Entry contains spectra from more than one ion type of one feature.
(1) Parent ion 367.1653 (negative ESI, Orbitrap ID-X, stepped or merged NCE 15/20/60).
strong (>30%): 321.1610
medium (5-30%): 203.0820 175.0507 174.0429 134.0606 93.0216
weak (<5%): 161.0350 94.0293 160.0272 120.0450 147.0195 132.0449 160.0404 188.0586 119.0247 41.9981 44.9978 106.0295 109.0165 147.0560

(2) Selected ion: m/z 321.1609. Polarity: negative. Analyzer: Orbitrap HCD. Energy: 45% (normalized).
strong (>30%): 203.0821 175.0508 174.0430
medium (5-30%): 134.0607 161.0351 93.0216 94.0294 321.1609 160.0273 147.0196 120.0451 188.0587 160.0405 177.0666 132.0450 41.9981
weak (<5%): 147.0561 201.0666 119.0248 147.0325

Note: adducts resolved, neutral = 322.1671 from 367.1653 as [M+HCOO]-; 322.1682 from 321.1609 as [M-H]-.
{"formula": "C20H22N2O2", "fragments": "from the [M-H]- precursor, 203.0821 C11H11N2O2-; 175.0508 C9H7N2O2-; 174.0430 C9H6N2O2-; 161.0351 C8H5N2O2-; 134.0607 C8H8NO-", "smiles": "Cc1ccccc1C1CC(N(C(=O)c2cncc(O)c2)C2CC2)C1"}
